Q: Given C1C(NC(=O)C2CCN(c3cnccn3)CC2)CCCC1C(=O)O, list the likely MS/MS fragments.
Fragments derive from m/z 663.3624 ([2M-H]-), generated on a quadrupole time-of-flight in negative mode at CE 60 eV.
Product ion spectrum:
* 94.0407: 4 [C4H4N3-]
* 142.0873: 8 [C7H12NO2-]
* 162.1033: 2 [C9H12N3-]
* 331.1775: 100 [C17H23N4O3-]
CCS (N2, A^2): 260.9
